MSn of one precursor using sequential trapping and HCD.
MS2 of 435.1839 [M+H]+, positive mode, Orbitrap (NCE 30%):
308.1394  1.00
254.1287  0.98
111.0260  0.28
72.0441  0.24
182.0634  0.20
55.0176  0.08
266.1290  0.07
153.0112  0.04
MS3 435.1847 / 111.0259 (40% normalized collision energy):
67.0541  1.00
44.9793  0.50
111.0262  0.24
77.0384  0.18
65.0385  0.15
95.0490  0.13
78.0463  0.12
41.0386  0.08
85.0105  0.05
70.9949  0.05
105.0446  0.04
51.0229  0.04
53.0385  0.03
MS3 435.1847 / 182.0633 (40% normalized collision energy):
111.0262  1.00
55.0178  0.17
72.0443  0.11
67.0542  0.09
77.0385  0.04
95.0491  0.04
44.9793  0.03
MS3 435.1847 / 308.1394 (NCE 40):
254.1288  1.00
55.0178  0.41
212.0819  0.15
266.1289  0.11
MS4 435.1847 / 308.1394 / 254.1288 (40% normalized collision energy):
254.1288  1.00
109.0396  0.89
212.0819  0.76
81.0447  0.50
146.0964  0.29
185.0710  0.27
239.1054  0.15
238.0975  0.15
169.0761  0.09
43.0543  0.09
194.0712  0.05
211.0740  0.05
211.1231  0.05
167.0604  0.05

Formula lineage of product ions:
C24H27N4O2S+, minus C18H20N4O2 gives C6H7S+
C24H27N4O2S+, minus C15H15N3O gives C9H12NOS+
C24H27N4O2S+, minus C6H9NS gives C18H18N3O2+, minus C3H2O gives C15H16N3O+
FORMULA	C24H26N4O2S
SMILES	c1ccc(CCNC(=O)CCn2ccn3nc(-c4ccc(C(C)C)cc4)cc3c2=O)s1
